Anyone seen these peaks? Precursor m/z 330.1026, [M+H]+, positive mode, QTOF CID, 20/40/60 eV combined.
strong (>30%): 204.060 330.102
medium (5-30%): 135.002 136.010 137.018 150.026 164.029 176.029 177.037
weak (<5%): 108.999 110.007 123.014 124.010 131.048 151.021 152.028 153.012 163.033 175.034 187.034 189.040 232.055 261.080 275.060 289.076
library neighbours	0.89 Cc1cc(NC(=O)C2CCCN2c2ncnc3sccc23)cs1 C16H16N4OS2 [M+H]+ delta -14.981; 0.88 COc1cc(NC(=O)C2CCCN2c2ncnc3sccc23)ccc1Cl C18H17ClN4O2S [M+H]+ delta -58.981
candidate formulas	C15H15N5O2S (+2.1 ppm), C13H20N3O3PS (-3.0 ppm), C14H20Cl2F3N (+8.6 ppm); 64 CHNOPSFCl formulas within 10 ppm
formula	C15H15N5O2S
fragments	204.060 C10H10N3S+; 176.029 C8H6N3S+; 164.029 C7H6N3S+; 137.018 C6H5N2S+; 136.010 C6H4N2S+
groups	amide, pyrrolidine, thiophene, pyrimidine
smiles	Cc1nocc1NC(=O)C1CCCN1c1ncnc2sccc12
